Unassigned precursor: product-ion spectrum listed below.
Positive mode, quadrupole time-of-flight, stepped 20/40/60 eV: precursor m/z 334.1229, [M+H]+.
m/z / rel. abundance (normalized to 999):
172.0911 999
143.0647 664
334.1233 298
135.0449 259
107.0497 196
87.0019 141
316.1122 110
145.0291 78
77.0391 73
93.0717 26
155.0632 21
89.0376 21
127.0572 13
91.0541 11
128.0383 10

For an [M+H]+ ion, the uncharged species has mass 334.1229 - 1.0073 = 333.1156 Da.
68 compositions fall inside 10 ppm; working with C16H19N3O3S (+2.7 ppm; RDBE 9).
Annotated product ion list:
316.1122 C16H18N3O2S+, loss of water (H2O)
172.0911 C7H14N3S+, loss of C9H6O3
145.0291 C9H5O2+, loss of C7H15N3OS
143.0647 C6H11N2S+, loss of C10H9NO3
135.0449 C8H7O2+, loss of C8H13N3OS
107.0497 C7H7O+, loss of C9H13N3O2S
87.0019 C2H3N2S+, loss of C14H17NO3
77.0391 C6H5+, loss of C10H15N3O3S; phenyl
Matched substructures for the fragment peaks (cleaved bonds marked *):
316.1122 *C(=O)c1ccc(CC(=O)NCc2nnc(C(C)(C)C)s2)cc1
172.0911 *NCc1nnc(C(C)(C)C)s1
145.0291 *C(=O)Cc1ccc(C(*)=O)cc1
143.0647 *c1nnc(C(C)(C)C)s1
Note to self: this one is CC(C)(C)c1nnc(CNC(=O)Cc2ccc(C(=O)O)cc2)s1, C16H19N3O3S.
